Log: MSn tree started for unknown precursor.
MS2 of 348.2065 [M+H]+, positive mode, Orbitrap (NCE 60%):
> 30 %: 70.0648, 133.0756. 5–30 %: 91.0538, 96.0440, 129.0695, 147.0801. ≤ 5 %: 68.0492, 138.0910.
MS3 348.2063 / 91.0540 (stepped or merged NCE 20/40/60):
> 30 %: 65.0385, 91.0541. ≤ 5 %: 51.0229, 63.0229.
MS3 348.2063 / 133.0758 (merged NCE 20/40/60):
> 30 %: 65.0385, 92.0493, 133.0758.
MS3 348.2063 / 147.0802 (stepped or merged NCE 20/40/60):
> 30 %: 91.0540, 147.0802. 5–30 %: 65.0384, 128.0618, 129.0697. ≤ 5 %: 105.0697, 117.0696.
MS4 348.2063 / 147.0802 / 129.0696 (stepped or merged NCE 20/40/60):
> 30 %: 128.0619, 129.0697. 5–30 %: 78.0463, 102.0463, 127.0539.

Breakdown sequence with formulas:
C22H26N3O+, minus C15H19N3O gives C7H7+
C22H26N3O+, minus C14H17NO gives C8H9N2+
C22H26N3O+, minus C12H15N3 gives C10H11O+, minus H2O gives C10H9+
What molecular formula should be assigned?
C22H25N3O
Structure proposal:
Cc1nc2ccccc2n1C1CCN(C(=O)CCCc2ccccc2)C1
